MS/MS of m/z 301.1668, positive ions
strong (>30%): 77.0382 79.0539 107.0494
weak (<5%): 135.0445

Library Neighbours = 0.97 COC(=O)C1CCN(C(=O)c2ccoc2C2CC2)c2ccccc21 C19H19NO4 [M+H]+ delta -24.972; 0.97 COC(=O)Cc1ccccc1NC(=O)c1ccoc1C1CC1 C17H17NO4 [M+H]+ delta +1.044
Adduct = [M+H]+
Formula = C16H20N4O2
Fragments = 107.0494 C7H7O+, 79.0539 C6H7+, 77.0382 C6H5+
Groups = amide, piperidine, furan
Smiles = Cc1nc(C2CCCCN2C(=O)c2ccoc2C2CC2)n[nH]1
Instrument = Bruker timsTOF Pro 2
Collision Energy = 60 eV
Ccs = 170.8
